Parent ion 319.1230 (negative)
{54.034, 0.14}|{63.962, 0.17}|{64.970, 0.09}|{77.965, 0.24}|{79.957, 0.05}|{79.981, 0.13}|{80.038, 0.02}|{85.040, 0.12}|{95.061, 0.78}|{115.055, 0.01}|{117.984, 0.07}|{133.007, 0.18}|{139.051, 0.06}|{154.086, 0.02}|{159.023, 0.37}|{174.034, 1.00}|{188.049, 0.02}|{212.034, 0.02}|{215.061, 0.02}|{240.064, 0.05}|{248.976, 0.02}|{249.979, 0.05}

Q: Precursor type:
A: [M-H]-
Q: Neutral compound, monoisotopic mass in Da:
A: 320.1307
Q: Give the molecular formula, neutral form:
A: C15H20N4O2S
Q: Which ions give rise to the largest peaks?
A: 174.034 C5H8N3O2S-; 159.023 C5H7N2O2S-; 95.061 C5H7N2-
Q: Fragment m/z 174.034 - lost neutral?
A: C10H11N
Q: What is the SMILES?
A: N1Cc2ccccc2CC1CNS(=O)(=O)c1cn(C)nc1C
Q: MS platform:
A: Orbitrap ID-X
Q: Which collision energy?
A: NCE 60%
